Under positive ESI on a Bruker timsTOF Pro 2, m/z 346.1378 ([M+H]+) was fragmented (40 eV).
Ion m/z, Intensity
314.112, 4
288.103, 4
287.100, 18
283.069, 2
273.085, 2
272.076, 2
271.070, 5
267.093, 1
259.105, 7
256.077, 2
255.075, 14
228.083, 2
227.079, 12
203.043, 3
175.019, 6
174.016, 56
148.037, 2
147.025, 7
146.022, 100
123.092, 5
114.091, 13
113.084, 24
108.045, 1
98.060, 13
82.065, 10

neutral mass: 345.1300
formula: C15H18F3N3O3
fragments: 287.100 C13H14F3N2O2+; 255.075 C12H10F3N2O+; 174.016 C7H3F3NO+; 146.022 C6H3F3N+; 113.084 C6H11NO+
smiles: CNC(=O)C1(COC)CCCN1C(=O)c1ncccc1C(F)(F)F
